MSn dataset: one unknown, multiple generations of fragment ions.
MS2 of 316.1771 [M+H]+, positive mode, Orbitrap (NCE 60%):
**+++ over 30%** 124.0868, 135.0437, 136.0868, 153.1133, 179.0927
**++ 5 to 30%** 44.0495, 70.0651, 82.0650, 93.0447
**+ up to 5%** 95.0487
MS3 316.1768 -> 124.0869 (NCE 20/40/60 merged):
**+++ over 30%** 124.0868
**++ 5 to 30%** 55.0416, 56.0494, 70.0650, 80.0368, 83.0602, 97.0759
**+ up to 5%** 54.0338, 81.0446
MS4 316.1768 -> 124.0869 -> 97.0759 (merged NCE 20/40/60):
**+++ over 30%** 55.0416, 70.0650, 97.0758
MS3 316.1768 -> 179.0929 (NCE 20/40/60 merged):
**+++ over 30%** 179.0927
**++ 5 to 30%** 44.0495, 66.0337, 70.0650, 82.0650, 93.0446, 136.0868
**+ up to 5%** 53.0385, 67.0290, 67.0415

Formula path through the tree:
C16H22N5O2+ -(C10H12N2O2)-> C6H10N3+ -(CHN)-> C5H9N2+
C16H22N5O2+ -(C8H11NO)-> C8H11N4O+
formula: C16H21N5O2
smiles: n1c(N(C)C)ccnc1CNC(=O)Nc1ccc(OCC)cc1
